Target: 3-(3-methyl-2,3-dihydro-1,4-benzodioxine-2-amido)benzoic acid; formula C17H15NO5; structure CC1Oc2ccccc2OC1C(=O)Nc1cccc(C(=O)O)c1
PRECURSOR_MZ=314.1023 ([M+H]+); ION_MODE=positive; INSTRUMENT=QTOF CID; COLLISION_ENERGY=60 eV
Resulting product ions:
65.0389	28
77.0389	58
81.0336	100
90.0343	18
91.0542	13
92.0497	14
93.0340	15
103.0543	22
109.0287	97
115.0545	13
117.0575	21
121.0287	62
130.0654	18
134.0368	29
136.0396	23
149.0602	50
CCS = 173.5
